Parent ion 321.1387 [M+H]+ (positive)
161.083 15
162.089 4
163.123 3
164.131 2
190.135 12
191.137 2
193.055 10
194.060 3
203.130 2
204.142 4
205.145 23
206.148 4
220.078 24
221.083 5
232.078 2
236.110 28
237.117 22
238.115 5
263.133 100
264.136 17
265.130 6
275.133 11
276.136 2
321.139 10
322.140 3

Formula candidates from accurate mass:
C15H20N4O2S (+2.3 ppm), C11H20N4O7 (-5.5 ppm), C8H23ClFN6O2P (+6.7 ppm), C19H22ClFO (-9.1 ppm); 50 CHNOPSFCl formulas within 10 ppm
Which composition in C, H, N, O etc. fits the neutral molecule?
C15H20N4O2S
Does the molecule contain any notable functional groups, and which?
lactone; thioether; pyrimidine
Candidate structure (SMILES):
CCCCc1c(C)nc2nc(SC3CCOC3=O)nn2c1C
Which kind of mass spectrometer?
Bruker timsTOF Pro 2
Energy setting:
40 eV
CCS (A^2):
176.4
